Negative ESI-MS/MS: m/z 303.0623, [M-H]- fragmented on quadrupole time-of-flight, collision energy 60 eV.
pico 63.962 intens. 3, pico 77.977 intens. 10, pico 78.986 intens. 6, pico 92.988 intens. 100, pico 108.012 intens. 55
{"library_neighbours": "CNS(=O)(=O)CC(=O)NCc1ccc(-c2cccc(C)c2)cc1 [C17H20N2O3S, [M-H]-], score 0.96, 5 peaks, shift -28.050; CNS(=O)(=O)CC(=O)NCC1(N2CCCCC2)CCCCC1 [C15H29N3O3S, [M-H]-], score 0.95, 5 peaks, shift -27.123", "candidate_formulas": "C12H14F2N2O3S (+0.8 ppm), C9H12F4N2O5 (+4.4 ppm), C8H13F4N4O2P (-5.4 ppm); 68 CHNOPSFCl formulas within 10 ppm", "formula": "C12H14F2N2O3S", "rdbe": "6", "smiles": "Fc1cccc(C2CC2NC(=O)CS(=O)(=O)NC)c1F"}
